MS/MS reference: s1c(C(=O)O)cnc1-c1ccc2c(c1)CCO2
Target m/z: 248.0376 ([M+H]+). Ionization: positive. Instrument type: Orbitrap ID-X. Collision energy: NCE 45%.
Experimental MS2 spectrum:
| m/z | rel. int. | ion |
|---|---|---|
| 58.9947 | 34 |  |
| 91.0540 | 5 | C7H7+ |
| 146.0597 | 9 |  |
| 163.0208 | 29 |  |
| 176.0527 | 17 | C10H10NS+ |
| 189.0239 | 76 | C10H7NOS+ |
| 202.0317 | 15 | C11H8NOS+ |
| 203.0407 | 5 |  |
| 204.0474 | 87 | C11H10NOS+ |
| 220.0425 | 7 | C11H10NO2S+ |
| 233.0138 | 29 | C11H7NO3S+ |
| 248.0371 | 100 | C12H10NO3S+ |
